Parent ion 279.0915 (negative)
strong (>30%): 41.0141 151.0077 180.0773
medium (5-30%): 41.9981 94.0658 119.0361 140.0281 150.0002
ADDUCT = [M-H]-
CANDIDATE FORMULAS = C11H18ClFN2O3 (-0.8 ppm), C12H16N4O2S (-2.2 ppm), C13H22Cl2O2 (-3.2 ppm), C13H17N2O3P (+3.9 ppm), C12H13F5N2 (-4.0 ppm); 15 CHNOPSFCl formulas within 5 ppm
FORMULA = C12H16N4O2S
DIAGNOSTIC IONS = 41.9981 = cyanate
RDBE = 7
SMILES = O=C(Nc1nc(C2CC2)ns1)N1CCC2(O)CC2C1
INSTRUMENT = Orbitrap ID-X
COLLISION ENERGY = NCE 60
